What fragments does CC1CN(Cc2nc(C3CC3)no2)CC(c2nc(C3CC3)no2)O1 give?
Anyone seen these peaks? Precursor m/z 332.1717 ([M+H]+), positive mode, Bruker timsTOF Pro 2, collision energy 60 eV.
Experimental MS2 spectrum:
abundant: 112.077. less abundant: 84.082 95.061 84.045. low abundance: 82.066 137.072.
CCS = 176.4
